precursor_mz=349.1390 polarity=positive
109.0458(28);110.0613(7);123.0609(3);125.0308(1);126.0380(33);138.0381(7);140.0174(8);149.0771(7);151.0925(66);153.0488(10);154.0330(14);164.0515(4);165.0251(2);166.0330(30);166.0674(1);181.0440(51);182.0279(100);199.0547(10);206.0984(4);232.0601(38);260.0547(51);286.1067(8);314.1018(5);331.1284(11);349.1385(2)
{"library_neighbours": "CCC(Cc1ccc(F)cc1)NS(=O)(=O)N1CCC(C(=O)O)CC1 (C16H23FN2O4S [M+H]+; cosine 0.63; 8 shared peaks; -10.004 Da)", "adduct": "[M+H]+", "candidate_formulas": "C18H21FN2O2S (+2.7 ppm), C10H18ClFN10O (-5.9 ppm), C13H21F5N2OS (+6.5 ppm); 84 CHNOPSFCl formulas within 10 ppm", "formula": "C18H21FN2O2S", "neutral_losses": "H2O (water) to 331.1284", "diagnostic_ions": "109.0458 = fluorobenzyl", "rdbe": "9", "smiles": "Cc1ccc(S(=O)CC(=O)NC(c2ccc(F)cc2)C(C)C)nc1", "instrument": "Bruker timsTOF Pro 2", "collision_energy": "20 eV", "ccs": "185.6"}
